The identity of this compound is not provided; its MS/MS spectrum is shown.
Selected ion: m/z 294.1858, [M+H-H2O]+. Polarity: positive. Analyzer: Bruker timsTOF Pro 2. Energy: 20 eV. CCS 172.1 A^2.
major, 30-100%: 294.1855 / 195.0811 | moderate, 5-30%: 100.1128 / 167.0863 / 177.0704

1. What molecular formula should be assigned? C20H25NO2
2. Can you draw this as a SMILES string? CCN(CC(C)(C)O)C(=O)C1CC1c1cccc2ccccc12
